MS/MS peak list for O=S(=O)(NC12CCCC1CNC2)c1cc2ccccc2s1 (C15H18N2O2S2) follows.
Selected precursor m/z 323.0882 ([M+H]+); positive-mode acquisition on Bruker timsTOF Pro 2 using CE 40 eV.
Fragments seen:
+++ [over 30%]: 81.071 [C6H9+], 110.097 [C7H12N+]
++ [5 to 30%]: 77.039 [C6H5+], 79.055 [C6H7+], 91.055 [C7H7+], 93.070 [C7H9+]
+ [up to 5%]: 82.066 [C5H8N+], 133.011 [C8H5S+], 180.979 [C8H5OS2+]
Collision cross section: 175.6
